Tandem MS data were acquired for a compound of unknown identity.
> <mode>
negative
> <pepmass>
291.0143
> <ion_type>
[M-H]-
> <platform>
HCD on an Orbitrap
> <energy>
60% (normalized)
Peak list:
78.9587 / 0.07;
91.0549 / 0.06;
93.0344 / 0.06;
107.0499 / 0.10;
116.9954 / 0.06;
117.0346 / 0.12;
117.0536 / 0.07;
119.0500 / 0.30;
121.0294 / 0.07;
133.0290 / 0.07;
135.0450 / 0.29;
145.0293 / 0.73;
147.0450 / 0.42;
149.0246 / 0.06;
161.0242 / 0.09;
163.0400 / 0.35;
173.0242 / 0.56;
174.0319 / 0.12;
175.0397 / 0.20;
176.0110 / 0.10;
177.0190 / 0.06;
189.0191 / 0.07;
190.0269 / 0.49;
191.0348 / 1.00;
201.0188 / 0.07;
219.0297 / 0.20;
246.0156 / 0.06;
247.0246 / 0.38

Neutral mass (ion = [M-H]-): 291.0143 + 1.0073 = 292.0216 Da.
We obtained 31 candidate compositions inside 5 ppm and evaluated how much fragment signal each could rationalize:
C11H10F2O5S -0.4 ppm, 96%
C13H8O8 -1.2 ppm, 96%
C14H9FO4S +3.5 ppm, 87%
Tied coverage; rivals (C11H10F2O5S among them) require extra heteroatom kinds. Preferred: C13H8O8, -1.2 ppm, RDBE 10.
Product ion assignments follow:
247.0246 C12H7O6-, loss of carbon dioxide (CO2)
219.0297 C11H7O5-, loss of C2O3
191.0348 C10H7O4-, loss of C3O4
190.0269 C10H6O4-, loss of C3HO4
175.0397 C10H7O3-, loss of C3O5
173.0242 C10H5O3-, loss of C3H2O5
163.0400 C9H7O3-, loss of C4O5
Annotated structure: (1S)-7,8,9-trihydroxy-3,5-dioxo-1,2-dihydrocyclopenta[c]isochromene-1-carboxylic acid (C13H8O8), O=C1CC(C(=O)O)c2c1oc(=O)c1cc(O)c(O)c(O)c21
Identify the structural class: Isocoumarins and derivatives
Reported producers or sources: Punica granatum, Phyllanthus niruri, Phyllanthus virgatus, Phyllanthus urinaria and 3 more
